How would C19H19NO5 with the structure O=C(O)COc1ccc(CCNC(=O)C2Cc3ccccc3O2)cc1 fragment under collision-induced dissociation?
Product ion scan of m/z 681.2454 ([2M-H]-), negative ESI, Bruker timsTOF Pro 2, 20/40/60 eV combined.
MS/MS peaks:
162.056 5 C9H8NO2-;
282.115 67 C17H16NO3-;
296.130 4 C18H18NO3-;
340.120 100 C19H18NO5-
Collision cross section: 244.6
